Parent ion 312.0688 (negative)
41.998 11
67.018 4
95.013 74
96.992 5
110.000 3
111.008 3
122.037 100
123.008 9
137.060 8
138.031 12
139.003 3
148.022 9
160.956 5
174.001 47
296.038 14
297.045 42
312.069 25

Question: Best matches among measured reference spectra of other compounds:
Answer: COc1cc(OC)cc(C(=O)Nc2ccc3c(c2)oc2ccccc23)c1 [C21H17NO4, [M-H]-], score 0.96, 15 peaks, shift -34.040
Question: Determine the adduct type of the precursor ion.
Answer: [M-H]-
Question: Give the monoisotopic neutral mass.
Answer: 313.0773
Question: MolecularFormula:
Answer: C17H15NO3S
Question: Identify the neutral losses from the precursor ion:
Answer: CH3 (a methyl radical) to 297.045
Question: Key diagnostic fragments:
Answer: 41.998 = cyanate
Question: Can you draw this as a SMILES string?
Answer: COc1cc(OC)cc(C(=O)Nc2ccc3sccc3c2)c1
Question: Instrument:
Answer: Orbitrap ID-X
Question: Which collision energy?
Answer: 45% (normalized)
